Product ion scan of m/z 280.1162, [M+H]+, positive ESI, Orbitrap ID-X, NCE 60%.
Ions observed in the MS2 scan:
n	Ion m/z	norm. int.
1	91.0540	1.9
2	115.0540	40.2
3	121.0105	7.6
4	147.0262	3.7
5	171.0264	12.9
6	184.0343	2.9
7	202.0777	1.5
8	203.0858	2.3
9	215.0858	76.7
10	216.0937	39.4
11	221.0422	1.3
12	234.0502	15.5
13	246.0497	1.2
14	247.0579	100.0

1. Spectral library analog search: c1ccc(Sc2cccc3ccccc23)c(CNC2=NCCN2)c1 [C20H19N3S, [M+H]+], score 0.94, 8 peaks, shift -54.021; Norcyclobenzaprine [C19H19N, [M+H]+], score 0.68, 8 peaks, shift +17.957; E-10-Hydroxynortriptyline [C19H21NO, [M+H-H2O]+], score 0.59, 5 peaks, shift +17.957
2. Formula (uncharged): C18H17NS
3. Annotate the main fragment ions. 247.0579 C17H11S+; 234.0502 C16H10S+; 121.0105 C7H5S+
4. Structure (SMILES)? CNCc1ccccc1Sc1cccc2ccccc12
5. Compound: IFN alpha-IFNAR-IN-1
